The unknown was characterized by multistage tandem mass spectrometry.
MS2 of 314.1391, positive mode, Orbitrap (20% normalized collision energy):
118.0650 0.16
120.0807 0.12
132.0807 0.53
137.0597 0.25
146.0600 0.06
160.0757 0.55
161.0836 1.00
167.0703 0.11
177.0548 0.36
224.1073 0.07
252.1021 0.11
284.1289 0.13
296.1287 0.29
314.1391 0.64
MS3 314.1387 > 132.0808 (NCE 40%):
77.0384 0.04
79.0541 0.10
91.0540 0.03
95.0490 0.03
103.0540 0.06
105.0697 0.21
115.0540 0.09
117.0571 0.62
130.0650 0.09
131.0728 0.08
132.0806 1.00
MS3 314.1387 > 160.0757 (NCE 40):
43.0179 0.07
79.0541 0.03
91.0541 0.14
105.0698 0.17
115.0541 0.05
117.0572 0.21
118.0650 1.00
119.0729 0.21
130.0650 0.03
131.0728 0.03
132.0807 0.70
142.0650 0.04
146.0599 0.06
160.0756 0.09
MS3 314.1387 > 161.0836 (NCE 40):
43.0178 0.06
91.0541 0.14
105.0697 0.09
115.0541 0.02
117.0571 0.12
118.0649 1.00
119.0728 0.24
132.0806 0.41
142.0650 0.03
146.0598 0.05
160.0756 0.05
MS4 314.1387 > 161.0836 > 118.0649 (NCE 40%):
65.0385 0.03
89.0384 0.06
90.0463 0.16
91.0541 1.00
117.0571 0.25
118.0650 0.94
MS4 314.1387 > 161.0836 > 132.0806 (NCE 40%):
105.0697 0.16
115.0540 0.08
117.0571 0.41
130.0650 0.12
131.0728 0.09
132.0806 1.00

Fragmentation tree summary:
C18H20NO4+ -(C9H10O4)-> C9H10N+
C18H20NO4+ -(C8H10O3)-> C10H10NO+
C18H20NO4+ -(C8H9O3)-> C10H11NO+ -(C2H3O)-> C8H8N+
C18H20NO4+ -(C8H9O3)-> C10H11NO+ -(CHO)-> C9H10N+
Adduct	[M+H]+
Formula	C18H19NO4
Smiles	OCc1ccc(OCC(=O)N2CCc3ccccc32)c(OC)c1
